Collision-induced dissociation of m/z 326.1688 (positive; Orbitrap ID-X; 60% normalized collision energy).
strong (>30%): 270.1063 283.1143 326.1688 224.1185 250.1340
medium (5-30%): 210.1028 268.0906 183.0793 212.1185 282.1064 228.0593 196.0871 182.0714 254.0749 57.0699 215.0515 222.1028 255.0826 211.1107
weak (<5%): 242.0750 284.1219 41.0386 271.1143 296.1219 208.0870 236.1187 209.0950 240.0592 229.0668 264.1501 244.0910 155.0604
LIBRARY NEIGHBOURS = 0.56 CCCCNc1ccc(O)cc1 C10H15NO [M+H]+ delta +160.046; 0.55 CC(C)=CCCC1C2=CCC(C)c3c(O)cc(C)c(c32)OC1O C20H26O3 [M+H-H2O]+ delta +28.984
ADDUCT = [M+H]+
NEUTRAL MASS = 325.1613
FORMULA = C19H23N3S
FRAGMENTS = 283.1143 C16H17N3S+, 282.1064 C16H16N3S+, 270.1063 C15H16N3S+, 268.0906 C15H14N3S+, 228.0593 C12H10N3S+
SMILES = CCCCc1ccc(-c2c(C#N)c(N)nc3c2CCCCC3)s1
